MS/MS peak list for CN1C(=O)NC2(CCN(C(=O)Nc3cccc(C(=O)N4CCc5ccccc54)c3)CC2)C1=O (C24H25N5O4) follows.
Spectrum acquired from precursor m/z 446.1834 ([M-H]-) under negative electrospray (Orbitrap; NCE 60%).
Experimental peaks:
182.0936 (999), 41.9981 (118), 138.0434 (71), 113.0356 (37), 139.0881 (32)
